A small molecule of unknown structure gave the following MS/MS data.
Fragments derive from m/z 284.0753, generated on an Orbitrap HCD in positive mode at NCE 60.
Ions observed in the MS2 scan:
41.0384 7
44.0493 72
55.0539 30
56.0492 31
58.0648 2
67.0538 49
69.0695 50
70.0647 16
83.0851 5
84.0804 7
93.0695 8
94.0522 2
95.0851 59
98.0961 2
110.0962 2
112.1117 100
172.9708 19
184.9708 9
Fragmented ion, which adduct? [M+H]+. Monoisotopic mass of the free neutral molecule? 283.0684. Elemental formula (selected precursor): C12H19BrN3+. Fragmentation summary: 112.1117 C7H14N+; 95.0851 C7H11+; 44.0493 C2H6N+. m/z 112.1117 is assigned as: C7H14N+. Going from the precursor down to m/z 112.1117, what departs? C5H5BrN2. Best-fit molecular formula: C12H18BrN3. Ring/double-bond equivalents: 5. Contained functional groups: secondary amine, pyridine, piperidine, aryl bromide. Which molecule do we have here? 5-Bromo-N-(((2S,5S)-5-methylpiperidin-2-yl)methyl)pyridin-2-amine. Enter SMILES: CC1CCC(CNc2ccc(Br)cn2)NC1.
